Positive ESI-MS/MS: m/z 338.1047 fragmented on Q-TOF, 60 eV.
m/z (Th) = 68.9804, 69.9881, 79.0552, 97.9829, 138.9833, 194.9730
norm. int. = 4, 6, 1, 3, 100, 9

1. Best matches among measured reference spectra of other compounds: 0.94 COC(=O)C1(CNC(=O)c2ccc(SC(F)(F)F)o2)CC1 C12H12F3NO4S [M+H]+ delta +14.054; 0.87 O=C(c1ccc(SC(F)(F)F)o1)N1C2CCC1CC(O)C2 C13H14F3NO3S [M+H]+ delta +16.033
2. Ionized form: [M+H]+
3. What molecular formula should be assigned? C14H18F3NO3S
4. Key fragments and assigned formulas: 194.9730 C6H2F3O2S+, 138.9833 C4H2F3S+
5. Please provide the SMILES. CC1(C)CC(O)CCN(C(=O)c2ccc(SC(F)(F)F)o2)C1
